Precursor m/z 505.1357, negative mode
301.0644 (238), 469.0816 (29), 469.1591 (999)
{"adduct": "[M+Cl]-", "formula": "C28H26N2O3S", "groups": "amide; sulfonamide; benzene ring", "smiles": "O=C(Nc1ccc(S(=O)(=O)NCCc2ccccc2)cc1)C(c1ccccc1)c1ccccc1", "instrument": "Orbitrap ID-X", "collision_energy": "15% (normalized)"}
